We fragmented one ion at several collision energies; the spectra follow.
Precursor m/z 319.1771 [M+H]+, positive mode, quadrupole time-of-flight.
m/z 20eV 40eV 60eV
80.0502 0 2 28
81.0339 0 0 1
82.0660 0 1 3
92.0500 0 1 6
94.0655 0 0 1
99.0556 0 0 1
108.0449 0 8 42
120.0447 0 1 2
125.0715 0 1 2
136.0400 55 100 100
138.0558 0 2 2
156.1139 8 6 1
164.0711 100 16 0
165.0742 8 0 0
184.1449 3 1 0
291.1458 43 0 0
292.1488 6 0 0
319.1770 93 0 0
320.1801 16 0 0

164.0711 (C9H10NO2+) rules the low-energy spectrum, and 136.0400 (C7H6NO2+) rules the high-energy one.
1. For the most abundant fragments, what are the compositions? 291.1458 C14H19N4O3+, 164.0711 C9H10NO2+, 136.0400 C7H6NO2+, 108.0449 C6H6NO+, 80.0502 C5H6N+
2. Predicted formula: C16H22N4O3
3. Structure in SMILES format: CCOc1nc(C)ccc1C(=O)N1CCC2C(C1)NC(=O)N2C
